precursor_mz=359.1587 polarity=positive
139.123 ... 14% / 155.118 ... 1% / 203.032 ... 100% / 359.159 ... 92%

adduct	[M+H]+
candidate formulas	C16H26ClF3O3 (-2.3 ppm), C12H27N2O8P (+2.6 ppm), C17H21F3N2O3 (+2.8 ppm), C14H22N4O7 (+7.2 ppm), C17H24ClF5 (+7.7 ppm); 73 CHNOPSFCl formulas within 10 ppm
formula	C17H21F3N2O3
fragments	203.032 C9H6F3O2+, 139.123 C8H15N2+
rdbe	7
smiles	NC(=O)CCC1CCN(C(=O)c2ccc(OCC(F)(F)F)cc2)CC1
instrument	Bruker timsTOF Pro 2
collision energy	20 eV
ccs	184.9
